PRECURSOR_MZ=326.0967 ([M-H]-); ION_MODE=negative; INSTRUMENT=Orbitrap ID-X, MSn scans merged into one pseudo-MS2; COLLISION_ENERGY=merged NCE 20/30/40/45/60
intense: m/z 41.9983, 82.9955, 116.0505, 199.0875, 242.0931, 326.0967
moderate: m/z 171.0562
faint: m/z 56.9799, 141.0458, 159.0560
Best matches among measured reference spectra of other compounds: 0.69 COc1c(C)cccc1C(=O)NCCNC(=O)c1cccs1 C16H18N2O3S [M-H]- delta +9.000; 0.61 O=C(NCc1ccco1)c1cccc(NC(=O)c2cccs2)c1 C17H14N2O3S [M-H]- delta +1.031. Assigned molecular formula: C17H17N3O2S. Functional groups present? amide, benzene ring, indole, thiophene. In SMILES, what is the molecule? O=C(NCCCNC(=O)c1cc2ccccc2[nH]1)c1cccs1. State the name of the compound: N-{3-[(thiophen-2-ylcarbonyl)amino]propyl}-1H-indole-2-carboxamide.
